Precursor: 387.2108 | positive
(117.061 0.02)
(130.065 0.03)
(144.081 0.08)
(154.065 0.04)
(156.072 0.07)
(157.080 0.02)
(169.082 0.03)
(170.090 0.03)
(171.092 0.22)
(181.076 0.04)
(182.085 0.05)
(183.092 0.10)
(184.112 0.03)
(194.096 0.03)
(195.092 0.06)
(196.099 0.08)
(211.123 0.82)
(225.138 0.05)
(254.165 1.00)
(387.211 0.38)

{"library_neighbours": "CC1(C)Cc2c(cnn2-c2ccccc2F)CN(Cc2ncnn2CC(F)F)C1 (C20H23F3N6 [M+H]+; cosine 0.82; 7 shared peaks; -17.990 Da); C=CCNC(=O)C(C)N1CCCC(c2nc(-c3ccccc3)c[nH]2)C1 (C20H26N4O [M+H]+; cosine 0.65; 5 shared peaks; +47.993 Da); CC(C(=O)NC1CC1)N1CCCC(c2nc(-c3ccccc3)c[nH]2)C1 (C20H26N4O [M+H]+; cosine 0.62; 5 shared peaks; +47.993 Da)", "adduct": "[M+H]+", "candidate_formulas": "C20H24F2N6 (+1.2 ppm), C27H27FO (-2.8 ppm), C13H30N4O9 (+5.8 ppm), C14H27ClN10O (-5.9 ppm); 76 CHNOPSFCl formulas within 10 ppm", "formula": "C20H24F2N6", "fragments": "254.165 C16H20N3+, 211.123 C14H15N2+, 171.092 C11H11N2+", "groups": "tertiary amine, benzene ring, pyrazole", "smiles": "CC1(C)Cc2c(cnn2-c2ccccc2)CN(Cc2ncnn2CC(F)F)C1", "instrument": "Bruker timsTOF Pro 2", "collision_energy": "20/40/60 eV combined", "ccs": "192.8"}
